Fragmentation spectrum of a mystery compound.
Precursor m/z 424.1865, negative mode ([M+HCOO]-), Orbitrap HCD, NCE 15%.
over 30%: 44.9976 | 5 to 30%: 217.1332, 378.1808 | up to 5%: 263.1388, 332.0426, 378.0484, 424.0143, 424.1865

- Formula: C22H25N3O3
- Any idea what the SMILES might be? C(NC(=O)C1CCN(C(=O)NC2COc3ccccc32)CC1)c1ccccc1
